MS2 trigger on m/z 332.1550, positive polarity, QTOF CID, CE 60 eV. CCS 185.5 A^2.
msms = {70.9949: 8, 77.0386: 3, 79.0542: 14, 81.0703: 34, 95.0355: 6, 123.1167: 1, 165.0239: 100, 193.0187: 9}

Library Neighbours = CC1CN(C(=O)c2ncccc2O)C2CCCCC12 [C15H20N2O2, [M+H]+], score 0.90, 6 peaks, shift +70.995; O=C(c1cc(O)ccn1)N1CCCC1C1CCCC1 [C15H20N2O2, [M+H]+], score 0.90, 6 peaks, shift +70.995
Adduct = [M+H]+
Formula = C16H21N5OS
Rdbe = 9
Smiles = CC(NC(=O)Cc1csc(-c2nnc[nH]2)n1)C1CC2CCC1C2
